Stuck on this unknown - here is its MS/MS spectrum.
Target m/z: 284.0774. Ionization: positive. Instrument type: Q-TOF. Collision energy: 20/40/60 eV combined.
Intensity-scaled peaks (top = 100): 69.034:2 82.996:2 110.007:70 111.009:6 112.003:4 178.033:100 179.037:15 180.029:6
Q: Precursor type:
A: [M+H]+
Q: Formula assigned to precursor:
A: C13H18NO2S2+
Q: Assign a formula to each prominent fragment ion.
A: 178.033 C9H8NOS+; 110.007 C5H4NS+
Q: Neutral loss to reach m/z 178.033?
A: C4H10OS
Q: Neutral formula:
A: C13H17NO2S2
Q: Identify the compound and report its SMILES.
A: s1ccc(-c2nc(CS(=O)CCCC)c(C)o2)c1
Q: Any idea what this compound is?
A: 4-[(butane-1-sulfinyl)methyl]-5-methyl-2-(thiophen-3-yl)-1,3-oxazole
